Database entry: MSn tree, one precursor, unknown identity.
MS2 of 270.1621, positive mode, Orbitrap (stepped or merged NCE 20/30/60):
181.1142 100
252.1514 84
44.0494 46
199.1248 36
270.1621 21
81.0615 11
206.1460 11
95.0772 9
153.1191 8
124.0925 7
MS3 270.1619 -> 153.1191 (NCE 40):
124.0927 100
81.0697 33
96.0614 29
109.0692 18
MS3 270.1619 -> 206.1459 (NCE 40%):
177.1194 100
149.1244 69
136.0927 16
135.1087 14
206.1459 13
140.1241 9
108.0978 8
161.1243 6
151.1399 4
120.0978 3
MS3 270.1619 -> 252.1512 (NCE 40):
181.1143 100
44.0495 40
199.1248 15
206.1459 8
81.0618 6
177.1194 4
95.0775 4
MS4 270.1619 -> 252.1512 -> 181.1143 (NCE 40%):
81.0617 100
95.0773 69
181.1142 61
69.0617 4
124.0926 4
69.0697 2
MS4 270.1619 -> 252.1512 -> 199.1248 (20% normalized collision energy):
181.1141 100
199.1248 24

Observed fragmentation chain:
C11H21BN3O4+ -(C4H7NO3)-> C7H14BN2O+
C11H21BN3O4+ -(CH4O3)-> C10H17BN3O+
C11H21BN3O4+ -(H2O)-> C11H19BN3O3+ -(C3H5NO)-> C8H14BN2O2+
C11H21BN3O4+ -(H2O)-> C11H19BN3O3+ -(C3H3N)-> C8H16BN2O3+
adduct: [M+H-H2O]+
formula: C11H22BN3O5
smiles: OB(O)CCCC1CN(C(=O)C(C)N)CC1(N)C(=O)O
name: Numidargistat
